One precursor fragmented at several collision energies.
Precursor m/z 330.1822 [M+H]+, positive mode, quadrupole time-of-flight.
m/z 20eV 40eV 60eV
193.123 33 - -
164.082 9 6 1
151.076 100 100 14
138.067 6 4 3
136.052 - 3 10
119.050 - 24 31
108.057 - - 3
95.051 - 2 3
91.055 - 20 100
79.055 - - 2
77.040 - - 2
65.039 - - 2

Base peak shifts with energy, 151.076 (C9H11O2+) first, then 91.055 (C7H7+) at the top of the ramp.
1. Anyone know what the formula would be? C18H23N3O3
2. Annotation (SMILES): COc1cc(C(C)Nc2cc(C(N)=O)ccn2)ccc1OC(C)C
